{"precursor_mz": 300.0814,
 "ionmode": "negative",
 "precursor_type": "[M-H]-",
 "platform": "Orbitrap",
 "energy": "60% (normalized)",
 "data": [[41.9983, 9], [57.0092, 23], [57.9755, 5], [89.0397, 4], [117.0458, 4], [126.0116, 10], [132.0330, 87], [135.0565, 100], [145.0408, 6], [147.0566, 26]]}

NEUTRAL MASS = 301.0885
PRECURSOR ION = C15H14N3O2S-
FRAGMENTS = 135.0565 C7H7N2O-, 117.0458 C7H5N2-, 57.9755 CNS-, 57.0092 CHN2O-, 41.9983 CNO-
DIAGNOSTIC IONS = 41.9983 = cyanate
FORMULA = C15H15N3O2S
RDBE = 10
GROUPS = amide; methoxy; aniline nitrogen; benzene ring
SMILES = COc1ccccc1NC(=S)NNC(=O)c1ccccc1
